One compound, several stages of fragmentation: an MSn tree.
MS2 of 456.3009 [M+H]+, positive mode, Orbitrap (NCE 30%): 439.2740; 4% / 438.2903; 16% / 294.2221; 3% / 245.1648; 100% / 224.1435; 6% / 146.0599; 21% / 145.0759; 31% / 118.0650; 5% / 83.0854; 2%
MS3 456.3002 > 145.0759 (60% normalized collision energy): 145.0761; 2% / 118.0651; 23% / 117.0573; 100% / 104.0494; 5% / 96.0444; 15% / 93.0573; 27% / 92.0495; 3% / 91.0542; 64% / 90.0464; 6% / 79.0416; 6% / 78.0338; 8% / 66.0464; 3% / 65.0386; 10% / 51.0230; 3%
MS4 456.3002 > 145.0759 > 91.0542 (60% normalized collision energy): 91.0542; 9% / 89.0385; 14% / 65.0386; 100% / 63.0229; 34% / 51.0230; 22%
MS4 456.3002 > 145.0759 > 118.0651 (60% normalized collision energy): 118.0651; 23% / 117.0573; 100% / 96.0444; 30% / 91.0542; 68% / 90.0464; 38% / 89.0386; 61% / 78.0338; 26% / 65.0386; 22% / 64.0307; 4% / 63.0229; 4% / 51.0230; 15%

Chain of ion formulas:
C30H38N3O+ -(C21H29NO)-> C9H9N2+ -(C2H2N2)-> C7H7+
C30H38N3O+ -(C21H29NO)-> C9H9N2+ -(CHN)-> C8H8N+
Formula: C30H37N3O
Smiles: CCCc1ccc(-c2ccc(N(CC(N)C(C)CC)C(=O)C3CC3c3ccccn3)cc2)cc1
Name: (1R,2R)-2-PCCA
